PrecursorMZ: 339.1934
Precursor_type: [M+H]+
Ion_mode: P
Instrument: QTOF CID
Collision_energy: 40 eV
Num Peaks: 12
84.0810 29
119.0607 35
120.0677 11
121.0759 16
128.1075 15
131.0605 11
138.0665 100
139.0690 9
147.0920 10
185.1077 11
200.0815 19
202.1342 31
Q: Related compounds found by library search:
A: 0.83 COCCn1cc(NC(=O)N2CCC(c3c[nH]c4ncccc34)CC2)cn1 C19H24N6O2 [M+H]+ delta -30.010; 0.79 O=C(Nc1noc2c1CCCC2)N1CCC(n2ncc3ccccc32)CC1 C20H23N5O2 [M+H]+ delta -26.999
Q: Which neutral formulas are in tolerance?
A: C18H22N6O (+1.8 ppm), C10H26N8O3S (+3.7 ppm), C14H30N2O5S (-4.2 ppm), C17H26N2O5 (+5.8 ppm); 36 CHNOPSFCl formulas within 10 ppm
Q: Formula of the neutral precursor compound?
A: C18H22N6O
Q: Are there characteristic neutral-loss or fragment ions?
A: 84.0810 = tetrahydropyridinium (piperidine type)
Q: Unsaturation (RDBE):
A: 11
Q: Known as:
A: N-(3,5-dimethyl-1H-pyrazol-4-yl)-4-{1H-pyrrolo[2,3-b]pyridin-3-yl}piperidine-1-carboxamide
Q: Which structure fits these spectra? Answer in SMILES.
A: c1ccc2c(C3CCN(C(=O)Nc4c(C)n[nH]c4C)CC3)c[nH]c2n1
